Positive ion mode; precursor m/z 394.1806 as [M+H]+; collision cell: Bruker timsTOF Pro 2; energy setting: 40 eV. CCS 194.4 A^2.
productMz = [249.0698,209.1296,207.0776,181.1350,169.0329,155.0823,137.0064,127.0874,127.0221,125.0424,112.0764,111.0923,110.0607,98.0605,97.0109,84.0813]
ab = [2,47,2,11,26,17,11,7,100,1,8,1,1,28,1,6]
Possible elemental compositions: C19H27N3O4S (+2.8 ppm), C22H23F4NO (+4.4 ppm), C18H30F2NO2PS (+7.7 ppm); 90 CHNOPSFCl formulas within 10 ppm
Molecular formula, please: C19H27N3O4S
What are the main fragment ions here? 209.1296 C11H17N2O2+, 169.0329 C8H9O2S+, 155.0823 C7H11N2O2+, 127.0221 C6H7OS+, 98.0605 C5H8NO+
Structure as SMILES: COC(=O)CC(NC(=O)C1CCCN(C(=O)N2CCCC2)C1)c1cccs1
